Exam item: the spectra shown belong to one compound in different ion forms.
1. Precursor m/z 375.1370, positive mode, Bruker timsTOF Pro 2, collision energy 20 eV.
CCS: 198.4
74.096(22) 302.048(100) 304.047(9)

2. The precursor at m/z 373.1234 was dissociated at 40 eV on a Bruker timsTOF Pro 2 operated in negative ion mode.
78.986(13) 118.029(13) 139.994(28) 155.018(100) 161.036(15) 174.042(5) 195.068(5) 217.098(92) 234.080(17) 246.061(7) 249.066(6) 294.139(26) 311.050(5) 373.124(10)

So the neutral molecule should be 374.1297 from 375.1370 as [M+H]+; 374.1307 from 373.1234 as [M-H]-.
- Empirical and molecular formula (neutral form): C19H22N2O4S
- Product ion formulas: from the [M+H]+ precursor, 302.048 C15H12NO4S+, 74.096 C4H12N+
- Structural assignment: O=C(NCC(C)C)c1ccccc1NC(=O)c1ccc(S(C)(=O)=O)cc1
- Name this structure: 2-(4-methanesulfonylbenzamido)-N-(2-methylpropyl)benzamide
